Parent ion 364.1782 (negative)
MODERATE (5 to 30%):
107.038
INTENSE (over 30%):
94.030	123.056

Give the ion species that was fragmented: [M-H]-. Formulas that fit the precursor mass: C13H28F4N3O2P (-0.1 ppm), C20H23N5O2 (+0.8 ppm), C12H24FN7O5 (+8.7 ppm), C17H24F5N3 (-9.8 ppm); 41 CHNOPSFCl formulas within 10 ppm. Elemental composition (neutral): C20H23N5O2. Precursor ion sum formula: C20H22N5O2-. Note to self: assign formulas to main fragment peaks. 123.056 C6H7N2O-; 94.030 C5H4NO-. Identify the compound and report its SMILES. CC(=O)NCc1cc(OC2CCN(Cc3cccc4cn[nH]c34)C2)ccn1. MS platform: Bruker timsTOF Pro 2. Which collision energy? 60 eV. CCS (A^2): 184.9.
